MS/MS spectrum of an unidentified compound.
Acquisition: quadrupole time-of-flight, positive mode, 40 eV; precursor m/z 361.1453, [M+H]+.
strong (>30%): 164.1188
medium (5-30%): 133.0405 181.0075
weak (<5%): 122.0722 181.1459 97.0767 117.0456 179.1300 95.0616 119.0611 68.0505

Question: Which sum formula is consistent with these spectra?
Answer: C16H20N6O2S
Question: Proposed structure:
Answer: CC(C)c1nc2n(n1)CCCC2NS(=O)(=O)c1c[nH]c2ncccc12
